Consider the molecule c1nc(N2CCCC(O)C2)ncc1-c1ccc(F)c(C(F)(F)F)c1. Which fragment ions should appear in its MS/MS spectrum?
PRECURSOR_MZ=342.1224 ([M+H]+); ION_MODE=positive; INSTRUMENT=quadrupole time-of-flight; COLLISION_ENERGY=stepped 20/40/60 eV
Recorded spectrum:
#mass/charge;Relative intensity
342.124;1.00
324.113;0.97
322.097;0.02
296.082;0.97
295.076;0.04
282.066;0.06
270.066;0.31
269.069;0.03
268.051;0.02
259.053;0.04
258.065;0.05
257.059;0.04
256.058;0.03
243.055;0.04
241.039;0.21
221.033;0.27
214.028;0.03
201.032;0.03
189.033;0.07
169.027;0.03
Collision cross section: 178.9
